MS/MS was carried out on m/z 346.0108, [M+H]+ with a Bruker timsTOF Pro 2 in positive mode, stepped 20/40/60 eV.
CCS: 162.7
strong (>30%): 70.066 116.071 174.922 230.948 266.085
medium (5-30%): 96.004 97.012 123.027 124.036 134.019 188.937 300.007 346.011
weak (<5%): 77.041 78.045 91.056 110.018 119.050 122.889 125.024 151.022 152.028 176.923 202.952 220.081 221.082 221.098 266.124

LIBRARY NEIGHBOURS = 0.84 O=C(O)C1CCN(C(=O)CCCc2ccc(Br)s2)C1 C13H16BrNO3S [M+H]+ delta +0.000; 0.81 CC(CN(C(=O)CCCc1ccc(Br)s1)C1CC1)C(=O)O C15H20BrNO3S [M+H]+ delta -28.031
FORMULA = C13H16BrNO3S
PRECURSOR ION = C13H17BrNO3S+
NAME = (2R)-1-[4-(5-bromothiophen-2-yl)butanoyl]pyrrolidine-2-carboxylic acid
SMILES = O=C(O)C1CCCN1C(=O)CCCc1ccc(Br)s1
